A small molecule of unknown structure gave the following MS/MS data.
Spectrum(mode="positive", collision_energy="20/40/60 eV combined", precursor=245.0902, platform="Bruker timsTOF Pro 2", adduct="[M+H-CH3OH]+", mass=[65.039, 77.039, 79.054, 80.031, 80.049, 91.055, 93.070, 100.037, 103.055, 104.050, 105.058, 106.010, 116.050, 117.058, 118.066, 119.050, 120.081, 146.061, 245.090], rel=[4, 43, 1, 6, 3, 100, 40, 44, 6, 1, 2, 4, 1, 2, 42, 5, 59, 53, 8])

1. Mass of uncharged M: 276.1086
2. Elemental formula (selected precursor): C11H12F3N2O+
3. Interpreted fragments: 146.061 C9H8NO+, 120.081 C8H10N+, 91.055 C7H7+
4. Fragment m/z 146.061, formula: C9H8NO+
5. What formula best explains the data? C12H15F3N2O2
6. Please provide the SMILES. N(CC(F)(F)F)C(=O)NCc1ccc(COC)cc1
7. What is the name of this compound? 1-{[4-(methoxymethyl)phenyl]methyl}-3-(2,2,2-trifluoroethyl)urea
